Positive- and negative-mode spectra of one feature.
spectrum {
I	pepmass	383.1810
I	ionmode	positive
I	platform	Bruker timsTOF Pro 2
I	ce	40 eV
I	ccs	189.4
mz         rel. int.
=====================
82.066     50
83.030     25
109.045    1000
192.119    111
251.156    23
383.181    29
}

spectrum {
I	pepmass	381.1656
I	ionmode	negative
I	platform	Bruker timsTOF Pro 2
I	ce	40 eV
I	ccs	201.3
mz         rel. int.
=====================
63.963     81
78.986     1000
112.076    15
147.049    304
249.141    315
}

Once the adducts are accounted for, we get 382.1737 from 383.1810 as [M+H]+; 382.1729 from 381.1656 as [M-H]-.
{"formula": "C19H27FN2O3S", "fragments": "from the [M+H]+ precursor, 192.119 C12H15FN+, 109.045 C7H6F+, 82.066 C5H8N+", "name": "2-(cyclopentanesulfonyl)-N-{1-[(4-fluorophenyl)methyl]piperidin-4-yl}acetamide", "smiles": "O=C(CS(=O)(=O)C1CCCC1)NC1CCN(Cc2ccc(F)cc2)CC1"}
